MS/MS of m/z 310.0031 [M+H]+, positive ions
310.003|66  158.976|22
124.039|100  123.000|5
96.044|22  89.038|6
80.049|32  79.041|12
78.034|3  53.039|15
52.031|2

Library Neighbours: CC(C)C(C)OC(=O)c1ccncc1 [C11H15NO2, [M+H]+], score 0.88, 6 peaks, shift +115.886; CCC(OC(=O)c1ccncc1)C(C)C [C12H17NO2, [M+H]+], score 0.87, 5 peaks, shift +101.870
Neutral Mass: 308.9959
Formula: C14H9Cl2NO3
Fragments: 158.976 C7H5Cl2+, 124.039 C6H6NO2+, 96.044 C5H6NO+, 80.049 C5H6N+, 79.041 C5H5N+
Smiles: O=C(COC(=O)c1ccncc1)c1ccc(Cl)c(Cl)c1
Instrument: Orbitrap ID-X, MSn scans merged into one pseudo-MS2
Collision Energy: NCE 20/40/45/60 merged
